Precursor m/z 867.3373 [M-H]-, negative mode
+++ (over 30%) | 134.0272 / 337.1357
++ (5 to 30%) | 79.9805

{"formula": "C40H52F4N6O9S", "smiles": "O=S(=O)(NC(=O)C1(NC(=O)C2C(CC)C3CN2C(=O)C(C(C)(C)C)NC(=O)OC2CC2CCCCC(F)(F)c2nc4ccc(OC)cc4nc2O3)CC1C(F)F)C1(C)CC1", "name": "Voxilaprevir", "instrument": "Orbitrap ID-X", "collision_energy": "NCE 30%"}
